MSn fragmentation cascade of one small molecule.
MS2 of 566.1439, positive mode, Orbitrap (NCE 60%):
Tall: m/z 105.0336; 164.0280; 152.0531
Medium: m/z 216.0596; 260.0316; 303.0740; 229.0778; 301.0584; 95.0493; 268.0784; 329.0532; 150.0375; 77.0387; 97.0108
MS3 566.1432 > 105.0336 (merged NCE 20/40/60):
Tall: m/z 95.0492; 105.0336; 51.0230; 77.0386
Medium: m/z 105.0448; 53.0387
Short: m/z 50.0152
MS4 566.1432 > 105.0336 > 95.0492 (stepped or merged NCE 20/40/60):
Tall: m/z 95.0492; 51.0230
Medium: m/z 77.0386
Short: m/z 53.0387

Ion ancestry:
C29H24N7O2S2+ -(C22H19N7OS2)-> C7H5O+
Q: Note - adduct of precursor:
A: [M+H]+
Q: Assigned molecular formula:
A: C29H23N7O2S2
Q: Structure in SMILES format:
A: O=C(c1ccccc1)c1ccc2nc(NC(=O)c3csc(C4CCN(c5ncnc6ccsc56)CC4)n3)[nH]c2c1
